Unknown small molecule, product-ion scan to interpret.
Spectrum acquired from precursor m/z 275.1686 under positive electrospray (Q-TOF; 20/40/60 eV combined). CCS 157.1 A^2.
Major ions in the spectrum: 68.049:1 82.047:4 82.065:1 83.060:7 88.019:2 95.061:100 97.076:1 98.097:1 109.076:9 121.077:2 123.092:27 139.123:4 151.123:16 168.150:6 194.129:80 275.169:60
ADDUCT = [M+H]+
PRECURSOR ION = C12H21F2N4O+
FORMULA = C12H20F2N4O
GROUPS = urea, pyrazole
SMILES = CC(C)C(CNC(=O)NCC(F)F)c1ccnn1C
